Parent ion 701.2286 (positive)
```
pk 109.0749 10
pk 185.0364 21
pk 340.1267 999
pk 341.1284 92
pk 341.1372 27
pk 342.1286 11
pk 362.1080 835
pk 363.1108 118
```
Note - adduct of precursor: [2M+Na]+. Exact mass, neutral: 339.1195. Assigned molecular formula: C16H16F3N3O2. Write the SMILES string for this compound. CC1CCC(C(=O)Nc2cnn(-c3ccccc3)c2C(F)(F)F)O1. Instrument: Bruker timsTOF Pro 2. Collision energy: 40 eV. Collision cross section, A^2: 255.4.
